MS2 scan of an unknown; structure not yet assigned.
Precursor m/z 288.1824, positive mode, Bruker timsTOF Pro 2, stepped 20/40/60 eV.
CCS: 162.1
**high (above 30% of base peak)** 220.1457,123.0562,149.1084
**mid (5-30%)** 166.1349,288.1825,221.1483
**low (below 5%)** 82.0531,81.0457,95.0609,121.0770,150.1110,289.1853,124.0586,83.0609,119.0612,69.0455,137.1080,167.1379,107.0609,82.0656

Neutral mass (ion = [M+H]+): 288.1824 - 1.0073 = 287.1751 Da.
A 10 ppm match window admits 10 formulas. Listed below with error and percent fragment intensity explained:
C15H21N5O +1.8 ppm, 93%
C12H22FN5O2 -2.2 ppm, 51%
C13H26N3O2P -4.0 ppm, 51%
C12H25N5OS -10.0 ppm, 51%
Most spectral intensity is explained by C15H21N5O; it sits at +1.8 ppm with RDBE 8.
Fragment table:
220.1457 C12H18N3O+, loss of C3H4N2
166.1349 C9H16N3+, loss of C6H6N2O
149.1084 C9H13N2+, loss of C6H9N3O
123.0562 C6H7N2O+, loss of C9H15N3
82.0531 C4H6N2+, loss of C11H16N3O
Best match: c1cnc(CC2CCN(C(=O)CCn3cccn3)CC2)[nH]1 [C15H21N5O]
